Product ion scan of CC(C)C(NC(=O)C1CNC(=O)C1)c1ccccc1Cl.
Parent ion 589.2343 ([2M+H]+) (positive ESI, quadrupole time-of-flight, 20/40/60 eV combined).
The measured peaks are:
strong (>30%): 125.0161 [C7H6Cl+] 129.0661 [C5H9N2O2+] 295.1215 [C15H20ClN2O2+]
medium (5-30%): 167.0627 [C10H12Cl+]
weak (<5%): 112.0399 [C5H6NO2+]
Collision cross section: 234.2
